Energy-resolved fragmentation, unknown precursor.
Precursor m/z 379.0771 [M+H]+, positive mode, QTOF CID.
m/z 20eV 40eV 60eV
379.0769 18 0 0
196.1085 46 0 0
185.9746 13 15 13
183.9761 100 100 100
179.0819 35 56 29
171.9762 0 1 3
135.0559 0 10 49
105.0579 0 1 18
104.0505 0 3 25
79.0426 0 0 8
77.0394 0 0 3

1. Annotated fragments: 196.1085 C9H14N3O2+; 183.9761 C7H7BrN+; 179.0819 C9H11N2O2+; 135.0559 C7H7N2O+; 105.0579 C7H7N+; 104.0505 C7H6N+
2. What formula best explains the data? C16H19BrN4O2
3. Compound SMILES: CC1Cc2c(C(=O)NCCc3ccncc3Br)n[nH]c2C(C)O1
